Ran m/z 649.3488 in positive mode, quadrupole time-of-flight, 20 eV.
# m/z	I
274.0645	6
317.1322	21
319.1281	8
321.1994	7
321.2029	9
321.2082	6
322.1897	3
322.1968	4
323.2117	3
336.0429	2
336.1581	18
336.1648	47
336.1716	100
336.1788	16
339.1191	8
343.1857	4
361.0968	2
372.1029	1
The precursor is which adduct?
[2M+Na]+
What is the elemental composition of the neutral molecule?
C18H23N3O2
What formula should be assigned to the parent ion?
C36H46N6NaO4+
